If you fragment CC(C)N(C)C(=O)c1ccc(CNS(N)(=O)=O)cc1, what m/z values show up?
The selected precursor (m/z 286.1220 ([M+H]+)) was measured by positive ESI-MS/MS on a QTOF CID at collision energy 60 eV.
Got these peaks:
Big peaks (over 30%):
104.050 120.082
Mid-size peaks (5 to 30%):
77.040 78.035 89.040 90.047 91.055 105.034 106.066 107.050 118.042 118.066 119.074 129.045 130.053 132.045 135.068
Small peaks (up to 5%):
79.055 104.027 196.007
CCS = 168.7
